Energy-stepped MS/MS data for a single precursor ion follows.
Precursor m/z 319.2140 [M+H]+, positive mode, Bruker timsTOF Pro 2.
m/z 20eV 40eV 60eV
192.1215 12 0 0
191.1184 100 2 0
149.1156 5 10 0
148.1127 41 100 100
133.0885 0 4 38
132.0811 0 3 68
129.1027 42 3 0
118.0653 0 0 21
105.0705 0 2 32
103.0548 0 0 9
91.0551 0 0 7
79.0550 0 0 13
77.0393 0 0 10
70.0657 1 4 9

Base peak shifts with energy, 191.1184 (C11H15N2O+) first, then 148.1127 (C10H14N+) at the top of the ramp.
Formula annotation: C17H26N4O2. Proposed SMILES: CNC(=O)C1CCCN1C(=O)NCc1ccc(C)cc1N(C)C.
